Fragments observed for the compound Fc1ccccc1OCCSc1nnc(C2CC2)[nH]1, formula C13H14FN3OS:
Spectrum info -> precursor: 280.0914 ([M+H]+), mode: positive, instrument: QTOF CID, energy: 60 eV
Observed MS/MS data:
95.0295:999[C6H4F+] 109.0451:938[C7H6F+] 91.0543:831[C7H7+] 75.0231:790[C6H3+] 68.0494:574 83.0295:452[C5H4F+] 81.0448:393 140.0288:335
